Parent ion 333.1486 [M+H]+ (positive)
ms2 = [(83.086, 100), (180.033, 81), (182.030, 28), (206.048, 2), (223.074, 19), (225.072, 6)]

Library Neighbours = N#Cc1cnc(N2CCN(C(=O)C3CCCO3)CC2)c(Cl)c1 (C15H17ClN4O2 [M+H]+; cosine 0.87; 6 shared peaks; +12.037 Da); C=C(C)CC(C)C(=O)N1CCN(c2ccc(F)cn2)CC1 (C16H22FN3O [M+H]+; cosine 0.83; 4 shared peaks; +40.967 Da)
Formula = C17H21ClN4O
Name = 5-chloro-6-(4-cyclohexanecarbonylpiperazin-1-yl)pyridine-3-carbonitrile
Smiles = C1CCCC(C(=O)N2CCN(c3ncc(C#N)cc3Cl)CC2)C1
Instrument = Bruker timsTOF Pro 2
Collision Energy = 40 eV
Ccs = 185.2
